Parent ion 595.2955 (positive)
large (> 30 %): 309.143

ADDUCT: [2M+Na]+
FORMULA: C13H22N2O5
INSTRUMENT: Bruker timsTOF Pro 2
COLLISION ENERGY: 20 eV
CCS: 231.8
